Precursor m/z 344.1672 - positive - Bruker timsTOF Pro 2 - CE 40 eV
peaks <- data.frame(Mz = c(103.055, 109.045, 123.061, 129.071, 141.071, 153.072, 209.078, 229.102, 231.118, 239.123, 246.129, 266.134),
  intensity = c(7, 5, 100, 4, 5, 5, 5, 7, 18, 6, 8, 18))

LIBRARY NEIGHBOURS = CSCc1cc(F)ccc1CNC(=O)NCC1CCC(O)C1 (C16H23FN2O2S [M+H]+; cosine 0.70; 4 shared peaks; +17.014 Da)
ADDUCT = [M+H]+
CANDIDATE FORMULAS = C17H23F2NO4 (+1.2 ppm), C20H22FNO3 (+4.5 ppm), C12H21F4N5O2 (-9.4 ppm); 45 CHNOPSFCl formulas within 10 ppm
FORMULA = C20H22FNO3
SMILES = COCc1cc(CNC(=O)C2(O)CCc3ccccc3C2)ccc1F
